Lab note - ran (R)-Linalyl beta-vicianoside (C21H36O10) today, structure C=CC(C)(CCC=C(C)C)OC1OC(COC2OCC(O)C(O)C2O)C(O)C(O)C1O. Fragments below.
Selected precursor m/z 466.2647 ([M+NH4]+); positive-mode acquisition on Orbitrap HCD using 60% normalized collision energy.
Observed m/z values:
57.0333 7 (C3H5O+) | 57.0697 2 (C4H9+) | 67.0540 4 (C5H7+) | 69.0332 8 (C4H5O+) | 69.0696 5 (C5H9+) | 73.0281 10 (C3H5O2+) | 79.0539 8 (C6H7+) | 81.0696 100 (C6H9+) | 85.0281 12 (C4H5O2+) | 95.0853 20 (C7H11+) | 97.0282 9 (C5H5O2+) | 137.1324 2 (C10H17+)
